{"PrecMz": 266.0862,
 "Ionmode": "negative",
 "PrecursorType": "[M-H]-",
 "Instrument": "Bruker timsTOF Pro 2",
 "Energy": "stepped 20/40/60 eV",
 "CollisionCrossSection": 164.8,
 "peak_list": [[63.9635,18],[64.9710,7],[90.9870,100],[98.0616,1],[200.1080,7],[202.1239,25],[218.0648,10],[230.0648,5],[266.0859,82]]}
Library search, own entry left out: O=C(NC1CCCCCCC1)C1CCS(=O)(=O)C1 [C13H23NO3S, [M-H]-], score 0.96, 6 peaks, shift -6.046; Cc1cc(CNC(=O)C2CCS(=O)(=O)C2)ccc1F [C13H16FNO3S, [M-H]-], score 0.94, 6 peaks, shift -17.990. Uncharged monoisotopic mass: 267.0929. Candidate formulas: C11H11F2N5O (+1.2 ppm), C13H17NO3S (+2.1 ppm), C10H18FNO4S (-2.2 ppm), C8H18ClN5OS (+5.3 ppm), C14H10FN5 (+5.4 ppm); 16 CHNOPSFCl formulas within 10 ppm. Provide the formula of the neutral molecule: C13H17NO3S. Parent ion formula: C13H16NO3S-. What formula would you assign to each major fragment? 202.1239 C13H16NO-; 90.9870 C2H3O2S-; 63.9635 O2S-. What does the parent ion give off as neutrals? O2S (sulfur dioxide) to 202.1239. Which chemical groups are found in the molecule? amide; sulfone; benzene ring. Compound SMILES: O=C(NCCc1ccccc1)C1CCS(=O)(=O)C1. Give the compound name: 1,1-dioxo-N-(2-phenylethyl)-1lambda6-thiolane-3-carboxamide.
